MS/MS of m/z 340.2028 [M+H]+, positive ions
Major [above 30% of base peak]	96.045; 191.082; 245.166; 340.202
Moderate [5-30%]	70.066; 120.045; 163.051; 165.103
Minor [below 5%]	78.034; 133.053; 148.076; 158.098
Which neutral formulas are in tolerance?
C20H25N3O2 (+2.5 ppm), C13H30FN5S2 (+8.4 ppm), C17H26F5N (-8.9 ppm); 29 CHNOPSFCl formulas within 10 ppm
Elemental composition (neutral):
C20H25N3O2
Peak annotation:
245.166 C15H21N2O+, 191.082 C10H11N2O2+, 96.045 C5H6NO+
Proposed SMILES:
c1cncc(OC2CCN(C(=O)Nc3c(CC)cccc3CC)C2)c1
Instrument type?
Bruker timsTOF Pro 2
Energy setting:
20/40/60 eV combined
Collision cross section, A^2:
184.8
